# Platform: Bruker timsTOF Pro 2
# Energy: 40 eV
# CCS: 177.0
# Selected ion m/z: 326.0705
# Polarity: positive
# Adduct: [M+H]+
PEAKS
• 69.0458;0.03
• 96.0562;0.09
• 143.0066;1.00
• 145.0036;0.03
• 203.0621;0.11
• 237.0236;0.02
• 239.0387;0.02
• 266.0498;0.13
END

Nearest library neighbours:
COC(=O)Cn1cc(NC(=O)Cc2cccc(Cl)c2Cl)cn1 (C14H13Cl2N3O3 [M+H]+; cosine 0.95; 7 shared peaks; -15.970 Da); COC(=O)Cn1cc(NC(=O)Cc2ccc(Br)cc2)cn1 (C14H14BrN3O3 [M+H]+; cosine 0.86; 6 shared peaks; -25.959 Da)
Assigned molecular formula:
C14H13ClFN3O3
Identify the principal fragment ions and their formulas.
266.0498 C12H10ClFN3O+; 143.0066 C7H5ClF+; 96.0562 C4H6N3+
Best-matching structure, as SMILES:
COC(=O)Cn1cc(NC(=O)Cc2ccc(F)cc2Cl)cn1
Exam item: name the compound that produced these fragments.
methyl 2-{4-[2-(2-chloro-4-fluorophenyl)acetamido]-1H-pyrazol-1-yl}acetate
